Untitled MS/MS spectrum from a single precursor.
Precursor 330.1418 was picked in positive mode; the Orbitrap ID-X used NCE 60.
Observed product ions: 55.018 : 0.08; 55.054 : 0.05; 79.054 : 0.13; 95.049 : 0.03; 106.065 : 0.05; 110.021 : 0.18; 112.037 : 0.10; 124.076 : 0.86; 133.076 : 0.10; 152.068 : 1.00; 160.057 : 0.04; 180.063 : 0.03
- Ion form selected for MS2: [M+H]+
- Proposed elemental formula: C15H18F3N3O2
- Suggested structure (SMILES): N(C(=O)c1cc(CC)ccn1)C1CCCN(CC(F)(F)F)C1=O
